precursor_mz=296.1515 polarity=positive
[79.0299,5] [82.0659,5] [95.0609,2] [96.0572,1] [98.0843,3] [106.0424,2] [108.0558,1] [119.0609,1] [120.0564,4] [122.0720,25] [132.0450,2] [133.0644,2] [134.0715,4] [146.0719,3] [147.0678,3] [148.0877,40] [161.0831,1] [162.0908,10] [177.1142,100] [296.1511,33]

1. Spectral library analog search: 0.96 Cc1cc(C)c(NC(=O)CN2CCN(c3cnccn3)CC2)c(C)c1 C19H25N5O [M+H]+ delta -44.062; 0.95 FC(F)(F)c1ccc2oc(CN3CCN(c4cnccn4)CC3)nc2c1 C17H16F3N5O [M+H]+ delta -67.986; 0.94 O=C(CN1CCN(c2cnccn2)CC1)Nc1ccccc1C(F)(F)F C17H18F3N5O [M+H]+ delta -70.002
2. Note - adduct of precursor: [M+H]+
3. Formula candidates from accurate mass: C16H17N5O (+3.1 ppm), C12H25NO5S (-3.8 ppm), C16H25NS2 (+4.7 ppm); 20 CHNOPSFCl formulas within 10 ppm
4. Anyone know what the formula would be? C16H17N5O
5. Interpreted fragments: 177.1142 C9H13N4+; 148.0877 C8H10N3+; 122.0720 C6H8N3+
6. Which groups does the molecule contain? tertiary amine; benzene ring; piperazine
7. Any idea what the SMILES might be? c1ccc2oc(CN3CCN(c4cnccn4)CC3)nc2c1
8. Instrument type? Bruker timsTOF Pro 2
9. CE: stepped 20/40/60 eV
10. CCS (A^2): 171.8
